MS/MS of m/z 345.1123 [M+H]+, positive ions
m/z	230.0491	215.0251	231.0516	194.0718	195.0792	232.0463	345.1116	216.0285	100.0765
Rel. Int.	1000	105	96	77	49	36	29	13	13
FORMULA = C17H17ClN4O2
SMILES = Cc1cc(Cl)c2ncc(C#N)c(NCC(=O)N3CCOCC3)c2c1
INSTRUMENT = Bruker timsTOF Pro 2
COLLISION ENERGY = 40 eV
